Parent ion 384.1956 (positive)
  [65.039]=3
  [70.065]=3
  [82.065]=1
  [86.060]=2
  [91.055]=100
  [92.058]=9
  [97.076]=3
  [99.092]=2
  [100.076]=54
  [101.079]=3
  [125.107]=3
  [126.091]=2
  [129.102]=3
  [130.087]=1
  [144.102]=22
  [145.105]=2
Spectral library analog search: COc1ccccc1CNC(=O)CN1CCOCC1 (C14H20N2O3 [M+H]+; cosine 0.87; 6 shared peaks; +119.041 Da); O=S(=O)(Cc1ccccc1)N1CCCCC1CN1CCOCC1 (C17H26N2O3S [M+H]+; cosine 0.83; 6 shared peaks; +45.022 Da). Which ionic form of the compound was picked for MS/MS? [M+H]+. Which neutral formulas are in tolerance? C18H29N3O4S (+1.2 ppm), C12H30N7O3PS (+3.9 ppm), C20H27F2NO4 (-6.5 ppm); 64 CHNOPSFCl formulas within 10 ppm. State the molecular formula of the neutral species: C18H29N3O4S. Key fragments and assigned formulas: 144.102 C7H14NO2+, 100.076 C5H10NO+, 91.055 C7H7+. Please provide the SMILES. O=S(=O)(Cc1ccccc1)N1CCN(CC(O)CN2CCOCC2)CC1. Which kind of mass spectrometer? Bruker timsTOF Pro 2. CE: 60 eV. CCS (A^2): 180.7.
